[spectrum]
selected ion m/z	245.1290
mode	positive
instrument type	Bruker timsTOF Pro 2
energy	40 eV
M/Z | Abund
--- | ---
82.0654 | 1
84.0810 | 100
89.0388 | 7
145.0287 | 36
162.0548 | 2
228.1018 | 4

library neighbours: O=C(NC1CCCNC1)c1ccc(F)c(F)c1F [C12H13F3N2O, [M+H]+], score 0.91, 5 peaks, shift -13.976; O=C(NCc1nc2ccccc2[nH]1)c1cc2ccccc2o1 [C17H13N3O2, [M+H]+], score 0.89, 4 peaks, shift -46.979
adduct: [M+H]+
candidate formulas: C14H16N2O2 (+2.2 ppm), C11H17FN2O3 (-2.4 ppm), C11H20ClF3 (+4.8 ppm), C13H21ClO2 (-5.3 ppm), C9H16F4N2O (+7.6 ppm); 12 CHNOPSFCl formulas within 10 ppm
formula: C14H16N2O2
fragments: 228.1018 C14H14NO2+, 145.0287 C9H5O2+, 89.0388 C7H5+, 84.0810 C5H10N+
diagnostic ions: 84.0810 = tetrahydropyridinium (piperidine type)
smiles: O=C(NC1CCCNC1)c1cc2ccccc2o1
